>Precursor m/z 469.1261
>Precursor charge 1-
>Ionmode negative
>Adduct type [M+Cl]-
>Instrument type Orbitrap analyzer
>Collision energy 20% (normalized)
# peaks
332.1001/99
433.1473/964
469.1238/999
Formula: C21H21F3N4O3
Fragments: 433.1473 C21H20F3N4O3-
Smiles: Cc1nc2ccc(NCc3cccc(C(F)(F)F)c3)cc2n(CCNC(=O)CO)c1=O
